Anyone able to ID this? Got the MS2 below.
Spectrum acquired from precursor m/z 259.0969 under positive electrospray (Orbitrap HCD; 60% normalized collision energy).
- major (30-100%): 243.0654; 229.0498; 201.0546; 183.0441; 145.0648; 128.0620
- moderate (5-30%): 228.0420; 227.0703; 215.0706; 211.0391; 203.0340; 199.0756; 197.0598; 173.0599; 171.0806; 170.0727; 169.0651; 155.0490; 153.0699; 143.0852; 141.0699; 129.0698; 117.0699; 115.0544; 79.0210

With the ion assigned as [M+H]+, the free molecule has mass 259.0969 - 1.0073 = 258.0896.
13 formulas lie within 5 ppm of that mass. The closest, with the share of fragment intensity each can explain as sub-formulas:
C6H16FN4O4P +1.2 ppm, 85%
C15H14O4 +1.6 ppm, 95%
C13H16F2OS +2.4 ppm, 68%
Fragment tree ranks C15H14O4 first (+1.6 ppm, RDBE 9).
Assign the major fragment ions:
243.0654 C14H11O4+, loss of CH4
229.0498 C13H9O4+, loss of C2H6
201.0546 C12H9O3+, loss of C3H6O
183.0441 C12H7O2+, loss of C3H8O2
128.0620 C10H8+, loss of C5H7O4
Which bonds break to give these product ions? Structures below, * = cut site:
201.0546 *C=Cc1cc2ccc(=O)oc2c(OC)c1*
What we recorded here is Luvangetin, with formula C15H14O4 and SMILES COc1c2c(cc3ccc(=O)oc13)C=CC(C)(C)O2.
Which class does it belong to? Phenylpropanoids and polyketides > Coumarins and derivatives > Pyranocoumarins
Known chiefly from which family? Rutaceae
